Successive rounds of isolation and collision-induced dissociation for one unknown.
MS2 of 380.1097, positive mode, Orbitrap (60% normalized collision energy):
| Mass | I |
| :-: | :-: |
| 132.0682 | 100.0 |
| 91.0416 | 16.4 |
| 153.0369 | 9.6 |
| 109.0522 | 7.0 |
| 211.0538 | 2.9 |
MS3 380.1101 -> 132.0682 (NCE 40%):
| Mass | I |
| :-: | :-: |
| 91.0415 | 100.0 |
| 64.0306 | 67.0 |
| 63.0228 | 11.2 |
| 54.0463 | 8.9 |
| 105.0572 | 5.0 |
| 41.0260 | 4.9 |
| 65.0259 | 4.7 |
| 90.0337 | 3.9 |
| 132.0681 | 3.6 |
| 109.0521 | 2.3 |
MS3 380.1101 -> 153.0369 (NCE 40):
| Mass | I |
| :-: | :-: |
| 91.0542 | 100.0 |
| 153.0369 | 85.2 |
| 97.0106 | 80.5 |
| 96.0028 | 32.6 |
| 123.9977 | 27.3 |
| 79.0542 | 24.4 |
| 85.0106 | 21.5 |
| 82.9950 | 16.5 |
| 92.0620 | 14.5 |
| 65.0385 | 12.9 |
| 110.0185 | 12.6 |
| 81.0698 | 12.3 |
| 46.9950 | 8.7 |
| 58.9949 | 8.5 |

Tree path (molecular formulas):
C17H22N3O3S2+ -(C9H14NO3S2)-> C8H8N2+
C17H22N3O3S2+ -(C9H13N3O2S)-> C8H9OS+
1. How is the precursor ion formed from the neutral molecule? [M+H]+
2. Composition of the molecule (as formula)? C17H21N3O3S2
3. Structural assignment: CCCc1cc(C(=O)NN=C(C)c2ccc(NS(C)(=O)=O)cc2)cs1
